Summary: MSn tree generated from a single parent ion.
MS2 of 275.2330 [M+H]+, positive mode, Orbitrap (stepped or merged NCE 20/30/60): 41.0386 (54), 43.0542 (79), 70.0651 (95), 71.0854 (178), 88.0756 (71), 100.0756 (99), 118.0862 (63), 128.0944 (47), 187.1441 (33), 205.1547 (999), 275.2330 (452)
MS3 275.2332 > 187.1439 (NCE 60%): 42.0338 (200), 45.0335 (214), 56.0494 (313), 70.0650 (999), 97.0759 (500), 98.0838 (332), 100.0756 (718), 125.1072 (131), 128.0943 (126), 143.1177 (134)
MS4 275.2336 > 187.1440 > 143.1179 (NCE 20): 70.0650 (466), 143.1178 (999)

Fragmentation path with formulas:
C14H31N2O3+ -(C5H12O)-> C9H19N2O2+ -(C2H4O)-> C7H15N2O+
formula	C14H30N2O3
smiles	O(CC(O)CN1CCN(CCO)CC1)C(C)(C)CC
